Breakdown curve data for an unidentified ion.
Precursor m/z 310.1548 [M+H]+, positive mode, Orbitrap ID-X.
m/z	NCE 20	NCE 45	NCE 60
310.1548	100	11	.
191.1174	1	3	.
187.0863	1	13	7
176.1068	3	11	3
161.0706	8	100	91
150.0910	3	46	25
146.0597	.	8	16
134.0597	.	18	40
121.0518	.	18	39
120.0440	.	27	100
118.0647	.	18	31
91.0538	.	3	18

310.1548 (C18H20N3O2+) rules the low-energy spectrum, and 120.0440 (C7H6NO+) rules the high-energy one.
- Assign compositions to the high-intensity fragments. 187.0863 C11H11N2O+; 176.1068 C11H14NO+; 161.0706 C9H9N2O+; 150.0910 C9H12NO+; 146.0597 C9H8NO+; 134.0597 C8H8NO+; 121.0518 C7H7NO+; 120.0440 C7H6NO+
- What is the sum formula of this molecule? C18H19N3O2
- Best-matching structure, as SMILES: COc1ccccc1N1CCN(c2nc3ccccc3o2)CC1
